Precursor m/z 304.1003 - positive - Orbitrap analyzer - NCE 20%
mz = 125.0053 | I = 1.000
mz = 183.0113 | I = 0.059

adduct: [M+H]+
candidate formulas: C16H17NO3S (+0.4 ppm), C6H13ClF3N9 (-1.4 ppm), C9H17N7OS2 (-1.9 ppm), C16H15ClFN3 (-2.7 ppm); 23 CHNOPSFCl formulas within 5 ppm
formula: C16H17NO3S
precursor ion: C16H18NO3S+
smiles: C(=O)(OCC(=O)NCCc1ccccc1)c1ccc(C)s1
